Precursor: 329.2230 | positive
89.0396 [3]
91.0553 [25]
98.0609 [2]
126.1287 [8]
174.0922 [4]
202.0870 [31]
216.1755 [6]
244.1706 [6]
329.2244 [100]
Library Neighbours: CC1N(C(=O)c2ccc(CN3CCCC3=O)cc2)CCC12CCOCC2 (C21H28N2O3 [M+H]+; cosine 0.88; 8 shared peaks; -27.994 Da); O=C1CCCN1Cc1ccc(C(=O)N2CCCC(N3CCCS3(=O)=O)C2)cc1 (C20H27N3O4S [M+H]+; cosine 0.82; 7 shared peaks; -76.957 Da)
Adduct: [M+H]+
Candidate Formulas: C20H28N2O2 (+2.0 ppm), C10H26F2N8O2 (+3.2 ppm), C17H32ClF3 (+3.8 ppm), C15H28F4N2O (+5.9 ppm), C15H26F2N6 (-9.1 ppm); 19 CHNOPSFCl formulas within 10 ppm
Formula: C20H28N2O2
Diagnostic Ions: 91.0553 = benzyl/tropylium
Groups: amide, lactam, benzene ring, piperidine
Smiles: CCC1CCC(C)N(C(=O)c2ccc(CN3CCCC3=O)cc2)C1
Instrument: Bruker timsTOF Pro 2
Collision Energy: 20/40/60 eV combined
Ccs: 185.8
